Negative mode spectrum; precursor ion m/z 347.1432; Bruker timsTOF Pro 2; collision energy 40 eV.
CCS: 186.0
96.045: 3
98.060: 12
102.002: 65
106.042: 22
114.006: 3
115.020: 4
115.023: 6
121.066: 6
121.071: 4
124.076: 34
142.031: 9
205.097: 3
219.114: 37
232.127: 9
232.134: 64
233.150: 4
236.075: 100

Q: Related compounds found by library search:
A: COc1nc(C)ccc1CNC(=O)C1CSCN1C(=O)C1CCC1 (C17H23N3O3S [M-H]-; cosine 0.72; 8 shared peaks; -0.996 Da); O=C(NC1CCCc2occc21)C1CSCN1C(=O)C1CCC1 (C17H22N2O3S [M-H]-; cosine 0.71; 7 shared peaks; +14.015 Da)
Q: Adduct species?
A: [M-H]-
Q: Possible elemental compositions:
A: C18H24N2O3S (-0.8 ppm), C16H26FO5P (+0.8 ppm), C13H27F2O6P (-2.5 ppm), C16H21FN6S (-7.9 ppm); 65 CHNOPSFCl formulas within 10 ppm
Q: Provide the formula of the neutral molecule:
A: C18H24N2O3S
Q: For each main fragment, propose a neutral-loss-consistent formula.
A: 236.075 C12H14NO2S-, 219.114 C12H15N2O2-, 142.031 C9H4NO-, 124.076 C7H10NO-, 121.066 C8H9O-, 106.042 C7H6O-, 102.002 C3H4NOS-, 98.060 C5H8NO-
Q: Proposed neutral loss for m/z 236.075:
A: C6H9NO
Q: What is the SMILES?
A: S1CC(C(=O)NCCc2ccc(OC)cc2)N(C(=O)C2CCC2)C1
Q: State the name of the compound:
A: 3-cyclobutanecarbonyl-N-[2-(4-methoxyphenyl)ethyl]-1,3-thiazolidine-4-carboxamide
